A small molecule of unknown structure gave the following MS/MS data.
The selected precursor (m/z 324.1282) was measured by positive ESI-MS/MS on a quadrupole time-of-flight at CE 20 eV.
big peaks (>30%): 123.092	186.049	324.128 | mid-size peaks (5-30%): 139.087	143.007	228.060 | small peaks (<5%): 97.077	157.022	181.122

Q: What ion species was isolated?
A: [M+H]+
Q: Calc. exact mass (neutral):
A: 323.1201
Q: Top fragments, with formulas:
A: 186.049 C9H10ClFN+, 143.007 C7H5ClF+, 139.087 C7H11N2O+
Q: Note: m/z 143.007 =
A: C7H5ClF+
Q: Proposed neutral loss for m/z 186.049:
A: C7H10N2O
Q: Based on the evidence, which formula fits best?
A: C16H19ClFN3O
Q: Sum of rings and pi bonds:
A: 8
Q: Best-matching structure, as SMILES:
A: Cc1n[nH]c(C)c1C1COCCN1Cc1cc(F)ccc1Cl
